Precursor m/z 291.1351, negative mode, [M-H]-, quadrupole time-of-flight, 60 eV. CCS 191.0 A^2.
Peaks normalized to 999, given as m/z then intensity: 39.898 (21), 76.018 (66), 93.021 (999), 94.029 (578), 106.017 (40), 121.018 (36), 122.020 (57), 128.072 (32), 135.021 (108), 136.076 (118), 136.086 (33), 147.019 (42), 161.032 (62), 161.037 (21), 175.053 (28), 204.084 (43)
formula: C15H20N2O4
groups: carboxylic acid, amide, pyridine
smiles: CC(C)Oc1ccc(C(=O)NC2CCCC2C(=O)O)cn1
name: rac-(1R,2S)-2-[6-(propan-2-yloxy)pyridine-3-amido]cyclopentane-1-carboxylic acid
